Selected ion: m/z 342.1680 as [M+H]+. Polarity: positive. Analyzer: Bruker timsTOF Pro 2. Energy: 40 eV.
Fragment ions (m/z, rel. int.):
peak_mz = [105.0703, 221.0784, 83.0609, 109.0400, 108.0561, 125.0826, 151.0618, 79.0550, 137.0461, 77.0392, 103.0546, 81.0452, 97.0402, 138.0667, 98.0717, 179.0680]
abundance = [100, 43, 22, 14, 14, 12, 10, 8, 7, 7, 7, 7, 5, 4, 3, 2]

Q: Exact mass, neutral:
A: 341.1600
Q: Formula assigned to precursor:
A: C16H20N7O2+
Q: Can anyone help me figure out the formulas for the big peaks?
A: 221.0784 C8H9N6O2+; 151.0618 C6H7N4O+; 137.0461 C5H5N4O+; 105.0703 C8H9+; 103.0546 C8H7+; 81.0452 C4H5N2+; 79.0550 C6H7+; 77.0392 C6H5+
Q: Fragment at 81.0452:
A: C4H5N2+
Q: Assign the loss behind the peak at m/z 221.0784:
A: C8H11N
Q: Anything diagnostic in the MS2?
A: 77.0392 = phenyl
Q: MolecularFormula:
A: C16H19N7O2
Q: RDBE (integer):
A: 11
Q: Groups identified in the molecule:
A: urea, benzene ring
Q: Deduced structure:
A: Cc1nc(Cn2nnc(NC(=O)NC(C)c3ccccc3)c2C)no1
Q: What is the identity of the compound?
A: 3-{5-methyl-1-[(5-methyl-1,2,4-oxadiazol-3-yl)methyl]-1H-1,2,3-triazol-4-yl}-1-(1-phenylethyl)urea
